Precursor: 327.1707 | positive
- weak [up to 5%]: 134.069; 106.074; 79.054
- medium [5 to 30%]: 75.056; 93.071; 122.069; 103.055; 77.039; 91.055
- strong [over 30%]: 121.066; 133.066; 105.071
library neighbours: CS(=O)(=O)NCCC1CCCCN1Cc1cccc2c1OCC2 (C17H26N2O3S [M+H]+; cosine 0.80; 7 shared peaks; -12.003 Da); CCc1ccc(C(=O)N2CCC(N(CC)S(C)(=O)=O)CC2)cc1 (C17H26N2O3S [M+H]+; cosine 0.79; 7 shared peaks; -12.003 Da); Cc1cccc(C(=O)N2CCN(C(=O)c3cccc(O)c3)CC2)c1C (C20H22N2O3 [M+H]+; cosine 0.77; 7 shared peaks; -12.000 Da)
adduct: [M+H]+
neutral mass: 326.1630
formula: C19H22N2O3
fragments: 133.066 C9H9O+, 121.066 C8H9O+, 105.071 C8H9+, 93.071 C7H9+, 75.056 C2H7N2O+
smiles: Cc1ccc2c(c1)C(NC(=O)N(C)C(C)c1cccc(O)c1)CO2
instrument: Bruker timsTOF Pro 2
collision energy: 40 eV
ccs: 174.6
